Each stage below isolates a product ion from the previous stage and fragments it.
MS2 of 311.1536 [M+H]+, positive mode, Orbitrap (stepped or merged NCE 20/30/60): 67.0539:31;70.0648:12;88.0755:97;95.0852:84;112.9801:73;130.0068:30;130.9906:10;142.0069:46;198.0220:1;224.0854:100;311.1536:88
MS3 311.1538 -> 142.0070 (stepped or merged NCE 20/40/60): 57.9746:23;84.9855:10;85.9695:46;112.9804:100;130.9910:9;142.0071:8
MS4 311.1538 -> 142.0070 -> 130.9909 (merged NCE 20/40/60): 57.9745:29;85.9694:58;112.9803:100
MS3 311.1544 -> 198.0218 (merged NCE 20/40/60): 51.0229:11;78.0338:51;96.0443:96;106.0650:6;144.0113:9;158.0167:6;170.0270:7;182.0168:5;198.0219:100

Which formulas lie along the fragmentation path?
C14H23N4O2S+ -(C10H19NO)-> C4H4N3OS+
1. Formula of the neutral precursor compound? C14H22N4O2S
2. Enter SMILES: O=C(NCC1(N2CCOCC2)CCCCC1)c1cnsn1
